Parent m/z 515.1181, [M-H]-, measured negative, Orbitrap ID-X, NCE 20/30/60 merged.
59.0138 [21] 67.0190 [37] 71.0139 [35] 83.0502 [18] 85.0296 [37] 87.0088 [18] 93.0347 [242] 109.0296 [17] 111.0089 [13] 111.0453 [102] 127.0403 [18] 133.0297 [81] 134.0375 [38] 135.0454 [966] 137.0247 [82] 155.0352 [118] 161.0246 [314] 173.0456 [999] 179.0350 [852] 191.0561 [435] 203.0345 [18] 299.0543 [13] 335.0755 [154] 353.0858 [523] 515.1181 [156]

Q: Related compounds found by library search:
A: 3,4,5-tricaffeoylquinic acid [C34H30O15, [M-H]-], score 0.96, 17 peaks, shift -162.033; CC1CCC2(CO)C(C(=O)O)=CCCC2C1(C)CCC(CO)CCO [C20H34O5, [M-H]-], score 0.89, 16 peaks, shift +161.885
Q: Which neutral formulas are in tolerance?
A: C19H26Cl2F4N6S (+0.2 ppm), C17H19F3N10O4S (-1.9 ppm), C25H24O12 (-2.7 ppm); 285 CHNOPSFCl formulas within 5 ppm
Q: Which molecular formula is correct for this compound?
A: C25H24O12
Q: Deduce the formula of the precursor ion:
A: C25H23O12-
Q: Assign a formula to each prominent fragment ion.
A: 179.0350 C9H7O4-; 173.0456 C7H9O5-; 135.0454 C8H7O2-
Q: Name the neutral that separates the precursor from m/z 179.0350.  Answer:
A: C16H16O8
Q: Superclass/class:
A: Organooxygen compounds / Alcohols and polyols
Q: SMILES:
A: O=C(C=Cc1ccc(O)c(O)c1)OC1CC(O)(C(=O)O)CC(O)C1OC(=O)C=Cc1ccc(O)c(O)c1
Q: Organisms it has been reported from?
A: Ipomoea batatas, Cynara cardunculus, Coffea canephora and 36 more
